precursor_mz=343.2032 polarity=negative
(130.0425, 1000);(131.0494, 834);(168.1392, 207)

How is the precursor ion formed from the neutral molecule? [M-H]-
Possible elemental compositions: C20H28N2O3 (+1.4 ppm), C18H33O4P (-3.4 ppm), C15H28F4N2O2 (+5.2 ppm); 27 CHNOPSFCl formulas within 10 ppm
Empirical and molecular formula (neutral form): C20H28N2O3
Write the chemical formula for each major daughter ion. 168.1392 C10H18NO-, 131.0494 C9H7O-, 130.0425 C9H6O-
Resolved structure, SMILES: CC(C)(C)C(=O)N1CCCC(C(=O)NC2CCc3c(O)cccc32)C1
Which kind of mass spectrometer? Bruker timsTOF Pro 2
Which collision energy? 60 eV
CCS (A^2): 195.7
